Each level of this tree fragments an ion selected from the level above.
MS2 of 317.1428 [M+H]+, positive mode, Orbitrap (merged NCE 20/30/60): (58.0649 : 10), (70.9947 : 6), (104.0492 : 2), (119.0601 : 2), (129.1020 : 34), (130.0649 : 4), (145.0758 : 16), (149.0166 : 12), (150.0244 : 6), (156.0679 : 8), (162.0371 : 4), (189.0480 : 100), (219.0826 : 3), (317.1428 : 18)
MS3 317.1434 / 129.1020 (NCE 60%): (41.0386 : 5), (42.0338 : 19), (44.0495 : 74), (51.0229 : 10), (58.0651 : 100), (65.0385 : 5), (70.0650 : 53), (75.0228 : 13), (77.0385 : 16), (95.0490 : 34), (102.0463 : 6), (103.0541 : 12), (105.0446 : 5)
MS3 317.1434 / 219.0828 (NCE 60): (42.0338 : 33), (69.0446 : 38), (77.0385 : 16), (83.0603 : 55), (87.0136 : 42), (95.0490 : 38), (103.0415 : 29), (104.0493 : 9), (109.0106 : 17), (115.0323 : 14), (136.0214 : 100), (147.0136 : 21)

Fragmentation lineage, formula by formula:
C16H21N4OS+, minus C10H8N2S gives C6H13N2O+
{"formula": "C16H20N4OS", "smiles": "CN1CCC(N(C)Cc2csc(Nc3ccccc3)n2)C1=O", "name": "1-methyl-3-[methyl({[2-(phenylamino)-1,3-thiazol-4-yl]methyl})amino]pyrrolidin-2-one"}
